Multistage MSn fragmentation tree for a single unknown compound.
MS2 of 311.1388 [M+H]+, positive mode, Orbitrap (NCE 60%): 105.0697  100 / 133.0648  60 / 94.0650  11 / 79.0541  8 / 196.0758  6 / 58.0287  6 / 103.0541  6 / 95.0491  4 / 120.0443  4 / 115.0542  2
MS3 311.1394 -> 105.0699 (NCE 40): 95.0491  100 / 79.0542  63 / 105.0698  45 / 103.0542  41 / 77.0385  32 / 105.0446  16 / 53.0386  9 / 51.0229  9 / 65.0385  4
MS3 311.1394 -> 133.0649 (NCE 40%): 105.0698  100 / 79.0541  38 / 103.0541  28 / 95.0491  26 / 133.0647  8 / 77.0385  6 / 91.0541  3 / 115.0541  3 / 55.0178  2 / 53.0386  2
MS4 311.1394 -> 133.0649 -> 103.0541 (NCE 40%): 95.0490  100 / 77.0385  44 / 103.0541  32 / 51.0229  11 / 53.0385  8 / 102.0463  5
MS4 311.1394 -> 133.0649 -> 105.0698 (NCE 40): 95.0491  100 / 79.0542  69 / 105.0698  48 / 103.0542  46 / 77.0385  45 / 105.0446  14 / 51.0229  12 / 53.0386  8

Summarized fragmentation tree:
C18H19N2O3+ -(C10H10N2O3)-> C8H9+
C18H19N2O3+ -(C9H10N2O2)-> C9H9O+ -(CH2O)-> C8H7+
C18H19N2O3+ -(C9H10N2O2)-> C9H9O+ -(CO)-> C8H9+
Formula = C18H18N2O3
Smiles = CNC(=O)c1cccc(NC(=O)C2CCOc3ccccc32)c1
